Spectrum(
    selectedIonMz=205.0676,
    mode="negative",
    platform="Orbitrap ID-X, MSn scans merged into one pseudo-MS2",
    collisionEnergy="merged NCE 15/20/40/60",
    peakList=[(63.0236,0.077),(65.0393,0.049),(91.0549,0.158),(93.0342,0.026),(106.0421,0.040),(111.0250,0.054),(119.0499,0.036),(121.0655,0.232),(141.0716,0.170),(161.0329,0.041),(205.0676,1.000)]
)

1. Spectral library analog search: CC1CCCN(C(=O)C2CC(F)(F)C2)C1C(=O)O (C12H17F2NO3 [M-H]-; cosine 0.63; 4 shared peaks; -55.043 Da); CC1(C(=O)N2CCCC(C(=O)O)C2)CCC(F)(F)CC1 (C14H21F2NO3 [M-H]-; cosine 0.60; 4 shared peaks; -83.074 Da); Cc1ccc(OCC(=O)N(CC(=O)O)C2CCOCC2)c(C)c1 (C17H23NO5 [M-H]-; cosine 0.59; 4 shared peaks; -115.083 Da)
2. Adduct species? [M-H]-
3. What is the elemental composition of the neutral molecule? C9H12F2O3
4. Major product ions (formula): 141.0716 C8H10FO-, 121.0655 C8H9O-, 91.0549 C7H7-
5. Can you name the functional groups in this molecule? carboxylic acid
6. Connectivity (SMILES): O=C(O)C1(C2CCOCC2)CC1(F)F
